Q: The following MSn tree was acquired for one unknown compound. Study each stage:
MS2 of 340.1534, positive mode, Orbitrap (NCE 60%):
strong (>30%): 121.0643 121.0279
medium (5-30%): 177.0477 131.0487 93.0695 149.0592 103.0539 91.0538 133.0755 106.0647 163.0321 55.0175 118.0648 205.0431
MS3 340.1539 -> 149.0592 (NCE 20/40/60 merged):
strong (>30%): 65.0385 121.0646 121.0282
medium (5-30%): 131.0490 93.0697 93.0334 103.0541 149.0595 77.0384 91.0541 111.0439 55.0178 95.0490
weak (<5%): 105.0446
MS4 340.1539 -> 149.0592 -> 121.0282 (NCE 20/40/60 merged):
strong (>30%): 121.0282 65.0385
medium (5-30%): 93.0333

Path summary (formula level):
C20H22NO4+ -(C11H13NO2)-> C9H9O2+ -(C2H4)-> C7H5O2+
{"adduct": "[M+H]+", "formula": "C20H21NO4", "smiles": "o1c(C(C)(O)CNC(=O)c2ccccc2OCC)cc2ccccc12", "name": "N-[2-(1-benzofuran-2-yl)-2-hydroxypropyl]-2-ethoxybenzamide"}
